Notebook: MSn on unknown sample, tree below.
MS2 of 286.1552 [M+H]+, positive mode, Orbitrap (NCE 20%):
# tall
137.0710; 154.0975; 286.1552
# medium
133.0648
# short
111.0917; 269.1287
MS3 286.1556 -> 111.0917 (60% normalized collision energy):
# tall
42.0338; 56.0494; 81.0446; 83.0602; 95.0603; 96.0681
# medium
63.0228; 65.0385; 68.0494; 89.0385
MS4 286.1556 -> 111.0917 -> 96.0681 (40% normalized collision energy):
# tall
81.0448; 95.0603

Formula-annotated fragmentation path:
C16H20N3O2+ -(C10H9NO2)-> C6H11N2+ -(CH3)-> C5H8N2+
Question: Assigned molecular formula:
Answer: C16H19N3O2
Question: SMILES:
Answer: CCc1nn(C)cc1C(=O)NC1c2ccccc2CC1O
